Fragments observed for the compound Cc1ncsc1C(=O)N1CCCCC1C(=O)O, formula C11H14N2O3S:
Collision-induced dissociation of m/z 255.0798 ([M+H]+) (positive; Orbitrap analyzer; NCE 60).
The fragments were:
144.0111:98 128.0702:241[C6H10NO2+] 128.0161:23[C5H6NOS+] 126.0005:464[C5H4NOS+] 101.0052:42 100.0212:609[C4H6NS+] 98.0055:227[C4H4NS+] 86.0960:22[C5H12N+] 84.0804:999[C5H10N+] 82.0648:32[C5H8N+] 73.0103:211 70.9947:270 69.0695:52[C5H9+] 67.0539:30[C5H7+] 67.0176:21[C4H3O+] 56.0492:244[C3H6N+] 55.0540:29[C4H7+] 44.9792:99
